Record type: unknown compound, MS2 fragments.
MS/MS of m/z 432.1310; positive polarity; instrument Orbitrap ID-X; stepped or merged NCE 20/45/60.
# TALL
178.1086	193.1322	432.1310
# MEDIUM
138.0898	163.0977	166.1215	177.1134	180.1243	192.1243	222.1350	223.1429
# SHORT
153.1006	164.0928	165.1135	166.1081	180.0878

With [M+H]+ as the ion type, we get M = 432.1310 - 1.0073 = 431.1237.
Within 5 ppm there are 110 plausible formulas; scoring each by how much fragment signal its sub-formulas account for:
C17H20F3N5O3S -0.4 ppm, 100%
C16H23Cl2N7O3 -0.5 ppm, 100%
C22H17N5O5 +1.8 ppm, 100%
In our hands C17H20F3N5O3S and C22H17N5O5 covered the product ions equally; we went with C17H20F3N5O3S (-0.4 ppm, RDBE 9).
Main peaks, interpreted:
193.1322 C9H15N5+, loss of C8H6F3O3S
192.1243 C9H14N5+, loss of C8H7F3O3S
180.1243 C8H14N5+, loss of C9H7F3O3S
178.1086 C8H12N5+, loss of C9H9F3O3S
177.1134 C9H13N4+, loss of C8H8F3NO3S
163.0977 C8H11N4+, loss of C9H10F3NO3S
138.0898 C6H10N4+, loss of C11H11F3NO3S
Fragment-to-structure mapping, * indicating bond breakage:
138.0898 *Nc1cnc(*)nc1N(C)C
We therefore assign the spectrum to c1ccc(C(F)(F)F)cc1S(=O)(=O)Nc1cnc(N2CCOCC2)nc1N(C)C, a compound of formula C17H20F3N5O3S.
